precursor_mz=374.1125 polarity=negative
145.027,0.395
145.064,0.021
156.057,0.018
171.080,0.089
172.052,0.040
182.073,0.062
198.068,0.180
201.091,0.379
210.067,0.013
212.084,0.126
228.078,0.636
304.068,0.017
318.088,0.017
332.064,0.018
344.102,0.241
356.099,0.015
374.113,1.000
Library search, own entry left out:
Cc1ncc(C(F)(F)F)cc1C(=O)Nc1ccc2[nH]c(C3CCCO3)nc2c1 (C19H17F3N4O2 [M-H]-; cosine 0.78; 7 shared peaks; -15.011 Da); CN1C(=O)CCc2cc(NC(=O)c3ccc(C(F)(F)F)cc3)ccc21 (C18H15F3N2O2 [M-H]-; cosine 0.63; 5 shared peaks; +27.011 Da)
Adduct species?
[M-H]-
Which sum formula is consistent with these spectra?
C19H16F3N3O2
Determine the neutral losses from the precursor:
CH2O (formaldehyde) to 344.102
Compound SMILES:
O=C(Nc1ccc2[nH]c(C3CCCO3)nc2c1)c1ccccc1C(F)(F)F
What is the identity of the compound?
N-[2-(oxolan-2-yl)-1H-1,3-benzodiazol-5-yl]-2-(trifluoromethyl)benzamide
MS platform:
Bruker timsTOF Pro 2
Energy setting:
40 eV
Collision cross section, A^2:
186.0
